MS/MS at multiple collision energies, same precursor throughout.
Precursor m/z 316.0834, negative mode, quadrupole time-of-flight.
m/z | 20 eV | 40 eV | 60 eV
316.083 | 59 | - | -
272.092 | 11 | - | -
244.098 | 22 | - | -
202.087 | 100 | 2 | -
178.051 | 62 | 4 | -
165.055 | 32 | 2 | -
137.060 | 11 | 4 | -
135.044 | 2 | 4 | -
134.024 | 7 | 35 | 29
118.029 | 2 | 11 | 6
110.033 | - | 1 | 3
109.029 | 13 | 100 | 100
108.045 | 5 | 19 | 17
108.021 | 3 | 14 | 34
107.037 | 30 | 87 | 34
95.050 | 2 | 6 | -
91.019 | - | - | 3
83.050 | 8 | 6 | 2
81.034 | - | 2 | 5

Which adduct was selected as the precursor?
[M-H]-
Fragment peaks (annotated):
272.092 C15H14NO4-, 244.098 C14H14NO3-, 178.051 C9H8NO3-, 165.055 C9H9O3-, 137.060 C8H9O2-, 134.024 C7H4NO2-, 118.029 C7H4NO-, 109.029 C6H5O2-
Give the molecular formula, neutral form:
C16H15NO6
Substance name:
5-{[(2,3-dihydro-1,4-benzodioxin-2-yl)formamido]methyl}-3-methylfuran-2-carboxylic acid
Structure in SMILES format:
Cc1cc(CNC(=O)C2COc3ccccc3O2)oc1C(=O)O
